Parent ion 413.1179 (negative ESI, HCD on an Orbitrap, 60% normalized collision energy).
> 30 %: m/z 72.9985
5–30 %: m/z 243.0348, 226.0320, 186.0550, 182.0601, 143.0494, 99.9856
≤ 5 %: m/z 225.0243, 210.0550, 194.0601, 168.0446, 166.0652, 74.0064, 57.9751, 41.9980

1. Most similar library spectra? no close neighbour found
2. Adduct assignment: [M-H]-
3. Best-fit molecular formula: C21H22N2O5S
4. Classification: Carboxylic acids and derivatives / Amino acids, peptides, and analogues
5. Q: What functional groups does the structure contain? carboxylic acid, amide, lactam, thioether, benzene ring
6. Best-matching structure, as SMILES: CCOc1ccc2ccccc2c1C(=O)NC1C(=O)N2C1SC(C)(C)C2C(=O)O
7. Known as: nafcillin
